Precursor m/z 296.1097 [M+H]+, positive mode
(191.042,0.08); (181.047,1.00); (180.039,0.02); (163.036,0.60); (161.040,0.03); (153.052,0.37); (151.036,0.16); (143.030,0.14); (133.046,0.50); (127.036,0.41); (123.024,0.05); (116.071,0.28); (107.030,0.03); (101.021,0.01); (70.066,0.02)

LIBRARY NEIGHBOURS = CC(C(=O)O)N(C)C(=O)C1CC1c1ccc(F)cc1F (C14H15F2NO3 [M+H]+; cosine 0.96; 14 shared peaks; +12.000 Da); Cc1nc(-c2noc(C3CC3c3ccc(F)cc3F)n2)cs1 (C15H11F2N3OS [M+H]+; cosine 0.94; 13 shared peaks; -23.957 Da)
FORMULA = C15H15F2NO3
FRAGMENTS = 181.047 C10H7F2O+, 163.036 C10H5F2+, 127.036 C7H5F2+
SMILES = O=C(O)CN(C(=O)C1CC1c1ccc(F)c(F)c1)C1CC1
INSTRUMENT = Bruker timsTOF Pro 2
COLLISION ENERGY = 20/40/60 eV combined
